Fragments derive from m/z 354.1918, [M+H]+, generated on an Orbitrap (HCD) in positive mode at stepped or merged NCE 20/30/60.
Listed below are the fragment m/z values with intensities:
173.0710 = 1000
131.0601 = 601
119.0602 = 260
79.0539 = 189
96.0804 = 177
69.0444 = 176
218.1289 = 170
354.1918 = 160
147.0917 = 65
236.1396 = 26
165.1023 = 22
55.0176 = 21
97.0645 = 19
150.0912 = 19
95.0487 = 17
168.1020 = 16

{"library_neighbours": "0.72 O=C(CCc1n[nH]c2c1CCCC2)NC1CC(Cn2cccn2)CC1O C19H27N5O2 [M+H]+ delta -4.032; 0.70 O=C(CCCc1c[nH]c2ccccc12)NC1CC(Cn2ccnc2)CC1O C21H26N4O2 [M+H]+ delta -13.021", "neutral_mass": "353.1852", "formula": "C19H23N5O2", "rdbe": "11", "smiles": "O=C(CCn1ccc2cccnc21)NC1CC(Cn2cccn2)CC1O"}
